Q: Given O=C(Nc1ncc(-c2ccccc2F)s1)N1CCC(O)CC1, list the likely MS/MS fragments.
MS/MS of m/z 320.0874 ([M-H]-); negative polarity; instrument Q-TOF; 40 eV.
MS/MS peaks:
98.0613  4; 147.0147  46; 159.0362  4; 166.0128  5; 168.0780  100; 172.0108  41; 192.0162  31; 193.0245  75; 198.9973  4; 219.0034  8; 302.0777  2; 320.0884  85
Collision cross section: 178.4
